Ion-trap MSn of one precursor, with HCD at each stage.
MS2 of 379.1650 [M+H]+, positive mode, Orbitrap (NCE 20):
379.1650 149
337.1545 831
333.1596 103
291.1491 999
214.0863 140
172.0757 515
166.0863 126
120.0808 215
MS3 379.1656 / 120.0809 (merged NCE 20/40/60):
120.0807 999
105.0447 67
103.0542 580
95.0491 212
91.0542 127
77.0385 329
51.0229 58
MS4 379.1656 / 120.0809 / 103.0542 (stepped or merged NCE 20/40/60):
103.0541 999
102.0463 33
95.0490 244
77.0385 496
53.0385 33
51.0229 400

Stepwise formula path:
C22H23N2O4+, minus C14H13NO4 gives C8H10N+, minus H3N gives C8H7+
Proposed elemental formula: C22H22N2O4
Chemical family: Amino acids, peptides, and analogues
Known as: EiM08-13451
Can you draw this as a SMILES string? CC(=O)c1cn(CCC(=O)NC(Cc2ccccc2)C(=O)O)c2ccccc12
